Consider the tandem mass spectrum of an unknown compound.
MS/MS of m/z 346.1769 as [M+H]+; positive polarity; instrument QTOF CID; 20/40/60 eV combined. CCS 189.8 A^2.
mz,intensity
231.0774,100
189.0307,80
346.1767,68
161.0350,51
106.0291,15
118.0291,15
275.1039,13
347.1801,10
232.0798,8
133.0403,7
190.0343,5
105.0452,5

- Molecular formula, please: C18H23N3O4
- Moieties: amide, benzene ring, morpholine, pyrimidine
- Proposed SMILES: CCC1CN(C(=O)c2ccc3c(=O)n(C(C)C)c(=O)[nH]c3c2)CCO1
- Library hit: 7-(2-ethylmorpholine-4-carbonyl)-3-(propan-2-yl)-1,2,3,4-tetrahydroquinazoline-2,4-dione
